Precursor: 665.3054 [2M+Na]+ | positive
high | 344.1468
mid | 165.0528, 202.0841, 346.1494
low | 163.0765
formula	C17H23NO5
smiles	CC(C)(CC(=O)O)CC(=O)NCc1ccc2c(c1)OCCCO2
instrument	Bruker timsTOF Pro 2
collision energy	60 eV
ccs	249.5
